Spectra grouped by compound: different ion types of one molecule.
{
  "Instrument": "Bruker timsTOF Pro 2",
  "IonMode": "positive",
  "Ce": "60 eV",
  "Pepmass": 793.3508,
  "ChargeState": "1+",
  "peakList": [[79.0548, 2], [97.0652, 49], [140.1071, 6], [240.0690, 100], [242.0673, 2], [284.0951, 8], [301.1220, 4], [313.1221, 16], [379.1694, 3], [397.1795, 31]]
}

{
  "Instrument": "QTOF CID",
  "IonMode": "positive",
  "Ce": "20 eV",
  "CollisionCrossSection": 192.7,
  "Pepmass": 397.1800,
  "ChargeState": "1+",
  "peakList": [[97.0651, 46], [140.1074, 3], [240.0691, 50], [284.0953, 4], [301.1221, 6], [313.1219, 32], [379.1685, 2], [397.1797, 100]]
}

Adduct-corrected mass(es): 396.1718 from 793.3508 as [2M+H]+; 396.1727 from 397.1800 as [M+H]+.
Deduce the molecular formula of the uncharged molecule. C19H28N2O5S
Which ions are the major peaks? from the [2M+H]+ precursor, 284.0951 C13H18NO4S+, 240.0690 C11H14NO3S+, 140.1071 C8H14NO+, 97.0652 C6H9O+
Compound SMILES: Cc1cc(C(=O)N2CCOC3(CCCOC3)C2)cc(S(=O)(=O)N(C)C)c1C
What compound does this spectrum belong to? 5-{1,8-dioxa-4-azaspiro[5.5]undecane-4-carbonyl}-N,N,2,3-tetramethylbenzene-1-sulfonamide
